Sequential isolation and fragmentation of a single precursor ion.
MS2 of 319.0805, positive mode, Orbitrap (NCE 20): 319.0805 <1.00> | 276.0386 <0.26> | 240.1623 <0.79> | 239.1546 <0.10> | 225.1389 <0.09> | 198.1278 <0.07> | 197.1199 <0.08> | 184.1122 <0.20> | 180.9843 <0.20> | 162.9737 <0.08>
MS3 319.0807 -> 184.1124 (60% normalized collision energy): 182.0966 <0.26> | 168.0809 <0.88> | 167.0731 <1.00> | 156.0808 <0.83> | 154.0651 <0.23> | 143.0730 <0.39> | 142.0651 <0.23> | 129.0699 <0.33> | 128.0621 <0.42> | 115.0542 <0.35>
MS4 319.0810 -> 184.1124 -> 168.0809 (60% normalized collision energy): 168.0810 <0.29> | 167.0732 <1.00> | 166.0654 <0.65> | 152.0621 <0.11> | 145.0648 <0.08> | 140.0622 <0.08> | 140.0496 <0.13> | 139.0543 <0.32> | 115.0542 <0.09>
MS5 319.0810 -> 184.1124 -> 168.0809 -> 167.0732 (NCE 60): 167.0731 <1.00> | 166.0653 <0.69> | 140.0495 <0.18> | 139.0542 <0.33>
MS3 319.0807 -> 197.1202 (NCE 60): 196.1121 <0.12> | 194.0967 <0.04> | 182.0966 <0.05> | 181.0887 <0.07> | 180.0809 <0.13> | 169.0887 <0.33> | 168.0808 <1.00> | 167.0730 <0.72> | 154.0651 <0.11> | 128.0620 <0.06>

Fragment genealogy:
C16H20BrN2+ -(C3H6BrN)-> C13H14N+ -(CH4)-> C12H10N+ -(H)-> C12H9N+
C16H20BrN2+ -(C2H5BrN)-> C14H15N+
adduct	[M+H]+
formula	C16H19BrN2
smiles	CCN1CCn2c3c(c4cc(Br)ccc42)CCCC31
name	Antidepressant agent 1
